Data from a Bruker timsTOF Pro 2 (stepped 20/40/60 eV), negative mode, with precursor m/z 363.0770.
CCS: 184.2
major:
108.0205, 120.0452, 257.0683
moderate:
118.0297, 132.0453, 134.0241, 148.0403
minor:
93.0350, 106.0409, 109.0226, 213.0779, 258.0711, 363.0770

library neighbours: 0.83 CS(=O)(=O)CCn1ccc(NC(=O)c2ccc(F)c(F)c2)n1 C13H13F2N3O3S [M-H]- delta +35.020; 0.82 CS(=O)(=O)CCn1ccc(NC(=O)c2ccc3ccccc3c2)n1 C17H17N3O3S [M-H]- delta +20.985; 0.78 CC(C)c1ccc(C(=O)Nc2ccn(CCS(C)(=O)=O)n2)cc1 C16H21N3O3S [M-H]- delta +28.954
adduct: [M-H]-
formula: C15H16N4O5S
rdbe: 10
smiles: CS(=O)(=O)CCn1ccc(NC(=O)Cn2c(=O)oc3ccccc32)n1
